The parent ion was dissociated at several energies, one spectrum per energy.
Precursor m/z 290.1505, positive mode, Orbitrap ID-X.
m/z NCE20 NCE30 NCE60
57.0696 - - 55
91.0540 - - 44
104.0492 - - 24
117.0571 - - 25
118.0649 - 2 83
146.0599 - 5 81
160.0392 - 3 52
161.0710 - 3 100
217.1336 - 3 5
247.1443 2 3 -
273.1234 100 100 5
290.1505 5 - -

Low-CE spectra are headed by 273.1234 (C15H17N2O3+); high-CE spectra are headed by 161.0710 (C9H9N2O+).
What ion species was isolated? [M+H]+
Peak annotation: 273.1234 C15H17N2O3+; 161.0710 C9H9N2O+; 160.0392 C9H6NO2+; 146.0599 C9H8NO+; 118.0649 C8H8N+; 117.0571 C8H7N+; 104.0492 C7H6N+; 91.0540 C7H7+
Deduce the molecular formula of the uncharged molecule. C15H19N3O3
Can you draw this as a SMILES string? Cc1ccc(C(N)=O)cc1N1C(=O)CN(CC(C)C)C1=O
